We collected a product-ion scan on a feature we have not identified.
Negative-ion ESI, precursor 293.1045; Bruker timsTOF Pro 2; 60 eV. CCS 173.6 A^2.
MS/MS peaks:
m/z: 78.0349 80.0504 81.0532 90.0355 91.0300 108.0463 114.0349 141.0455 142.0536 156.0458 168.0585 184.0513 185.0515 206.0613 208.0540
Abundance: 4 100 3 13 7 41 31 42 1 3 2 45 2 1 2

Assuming [M-H]-, what neutral mass results? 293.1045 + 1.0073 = 294.1118 Da.
34 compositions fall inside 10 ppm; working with C16H14N4O2 (+0.3 ppm; RDBE 12).
Key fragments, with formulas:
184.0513 C10H6N3O-, loss of C6H7NO
141.0455 C9H5N2-, loss of C7H8N2O2
108.0463 C6H6NO-, loss of C10H7N3O
91.0300 C5H3N2-, loss of C11H10N2O2
90.0355 C6H4N-, loss of C10H9N3O2
80.0504 C5H6N-, loss of C11H7N3O2
78.0349 C5H4N-, loss of C11H9N3O2
Fragment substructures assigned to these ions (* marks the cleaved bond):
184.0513 *C(=O)Nc1cccc(-c2ccn[nH]2)c1
141.0455 *c1cccc(-c2ccn[nH]2)c1
108.0463 *c1ccn(C)c(=O)c1
90.0355 *Nc1cccc(*)c1
The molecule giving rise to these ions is Cn1ccc(C(=O)Nc2cccc(-c3ccn[nH]3)c2)cc1=O (C16H14N4O2).
